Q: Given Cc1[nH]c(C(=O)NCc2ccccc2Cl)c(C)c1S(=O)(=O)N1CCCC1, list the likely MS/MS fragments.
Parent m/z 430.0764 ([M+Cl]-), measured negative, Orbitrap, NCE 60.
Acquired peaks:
big peaks [30-100%]: m/z 260.070
mid-size peaks [5-30%]: m/z 123.056; 135.055; 157.019; 259.061; 276.065
